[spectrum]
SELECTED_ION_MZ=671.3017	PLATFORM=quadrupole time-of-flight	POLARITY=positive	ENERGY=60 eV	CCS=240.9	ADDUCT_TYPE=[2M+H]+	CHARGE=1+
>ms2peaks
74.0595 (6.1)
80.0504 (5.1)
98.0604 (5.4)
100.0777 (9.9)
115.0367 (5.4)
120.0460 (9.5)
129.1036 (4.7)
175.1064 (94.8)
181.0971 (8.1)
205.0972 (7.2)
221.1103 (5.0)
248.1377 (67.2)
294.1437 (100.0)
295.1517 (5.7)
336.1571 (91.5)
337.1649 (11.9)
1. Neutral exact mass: 335.1481
2. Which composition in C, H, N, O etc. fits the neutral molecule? C16H21N3O5
3. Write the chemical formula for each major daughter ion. 336.1571 C16H22N3O5+, 120.0460 C7H6NO+, 100.0777 C5H10NO+
4. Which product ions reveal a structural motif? 100.0777 = methylene-morpholinium
5. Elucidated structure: CC(=O)N(CC(=O)O)CC1CN(C(=O)Cc2cccnc2)CCO1
